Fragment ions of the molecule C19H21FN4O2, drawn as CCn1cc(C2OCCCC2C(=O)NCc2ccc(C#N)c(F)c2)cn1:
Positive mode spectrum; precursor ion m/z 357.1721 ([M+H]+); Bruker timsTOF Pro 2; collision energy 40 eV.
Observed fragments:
M/Z|rel_int|Annotation
81.046|12|
97.077|8|C5H9N2+
107.061|8|
108.081|9|
109.077|67|C6H9N2+
133.077|7|C8H9N2+
134.041|100|C8H5FN+
135.092|51|
161.108|10|
163.124|30|
177.047|18|C9H6FN2O+
179.082|6|C9H11N2O2+
179.117|6|C10H15N2O+
181.134|99|
257.120|26|C14H14FN4+
357.172|15|C19H22FN4O2+
Collision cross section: 176.3
